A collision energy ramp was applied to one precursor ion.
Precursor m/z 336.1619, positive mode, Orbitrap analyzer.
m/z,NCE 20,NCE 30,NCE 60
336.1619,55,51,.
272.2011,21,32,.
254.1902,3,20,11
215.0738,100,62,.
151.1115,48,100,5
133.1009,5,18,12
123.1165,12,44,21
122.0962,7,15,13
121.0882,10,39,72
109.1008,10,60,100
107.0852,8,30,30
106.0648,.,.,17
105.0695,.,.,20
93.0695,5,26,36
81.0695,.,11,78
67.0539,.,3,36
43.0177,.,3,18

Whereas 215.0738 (C10H15O3S+) is the most intense fragment under gentle conditions, 109.1008 (C8H13+) prevails under harsh ones.
Q: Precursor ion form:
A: [M+H]+
Q: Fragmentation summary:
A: 215.0738 C10H15O3S+, 151.1115 C10H15O+, 133.1009 C10H13+, 123.1165 C9H15+, 122.0962 C8H12N+, 121.0882 C8H11N+, 109.1008 C8H13+, 107.0852 C8H11+
Q: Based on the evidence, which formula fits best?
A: C18H25NO3S
Q: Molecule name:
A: 1-{7,7-dimethyl-2-oxobicyclo[2.2.1]heptan-1-yl}-N-(3,4-dimethylphenyl)methanesulfonamide
Q: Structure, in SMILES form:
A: Cc1ccc(NS(=O)(=O)CC23CCC(CC2=O)C3(C)C)cc1C
